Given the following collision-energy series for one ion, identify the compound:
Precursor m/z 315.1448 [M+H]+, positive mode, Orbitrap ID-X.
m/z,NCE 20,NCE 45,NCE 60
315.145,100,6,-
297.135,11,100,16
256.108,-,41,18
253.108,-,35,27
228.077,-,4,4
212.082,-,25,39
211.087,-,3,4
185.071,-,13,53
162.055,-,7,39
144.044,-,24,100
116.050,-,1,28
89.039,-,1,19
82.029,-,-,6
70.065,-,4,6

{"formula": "C16H18N4O3", "smiles": "Cc1cc(Nc2ccccc2C(=O)O)nc(N2CCOCC2)n1"}
